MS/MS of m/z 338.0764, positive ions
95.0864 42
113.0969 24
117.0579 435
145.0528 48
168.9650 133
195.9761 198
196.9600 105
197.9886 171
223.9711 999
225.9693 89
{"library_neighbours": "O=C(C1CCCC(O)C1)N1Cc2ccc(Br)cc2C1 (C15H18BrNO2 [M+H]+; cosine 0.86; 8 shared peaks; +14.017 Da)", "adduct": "[M+H]+", "neutral_mass": "337.0677", "formula": "C16H20BrNO2", "fragments": "223.9711 C9H7BrNO+; 195.9761 C8H7BrN+; 117.0579 C8H7N+", "rdbe": "7", "smiles": "Brc1ccc2c(c1)CN(C(=O)CC1CC(O)C1(C)C)C2", "name": "1-(5-bromo-2,3-dihydro-1H-isoindol-2-yl)-2-(3-hydroxy-2,2-dimethylcyclobutyl)ethan-1-one", "instrument": "Bruker timsTOF Pro 2", "collision_energy": "40 eV"}
